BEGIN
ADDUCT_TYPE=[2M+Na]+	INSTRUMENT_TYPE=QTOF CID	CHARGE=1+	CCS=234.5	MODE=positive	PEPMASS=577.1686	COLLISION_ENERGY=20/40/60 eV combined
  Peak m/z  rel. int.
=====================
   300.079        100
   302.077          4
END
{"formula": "C13H15N3O2S"}
